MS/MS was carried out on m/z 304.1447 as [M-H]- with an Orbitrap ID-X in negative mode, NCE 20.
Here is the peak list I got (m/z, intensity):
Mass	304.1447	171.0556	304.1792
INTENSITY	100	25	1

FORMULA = C19H19N3O
SMILES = Cc1cccc(N2CC(c3nc4ccccc4[nH]3)CC2=O)c1C
